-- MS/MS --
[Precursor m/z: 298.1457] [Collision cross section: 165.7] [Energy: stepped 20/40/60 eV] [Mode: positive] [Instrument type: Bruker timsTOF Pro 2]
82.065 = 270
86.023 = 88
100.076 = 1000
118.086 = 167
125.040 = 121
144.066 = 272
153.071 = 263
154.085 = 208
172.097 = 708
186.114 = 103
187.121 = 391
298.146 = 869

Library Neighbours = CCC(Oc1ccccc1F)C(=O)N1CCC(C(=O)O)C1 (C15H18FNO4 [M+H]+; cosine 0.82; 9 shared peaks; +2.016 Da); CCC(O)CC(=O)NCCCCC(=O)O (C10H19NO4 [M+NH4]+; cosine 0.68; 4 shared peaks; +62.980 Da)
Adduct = [M+H]+
Formula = C15H20FNO4
Precursor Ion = C15H21FNO4+
Smiles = CCC(Oc1ccccc1F)C(=O)N1CCC(O)(CO)C1
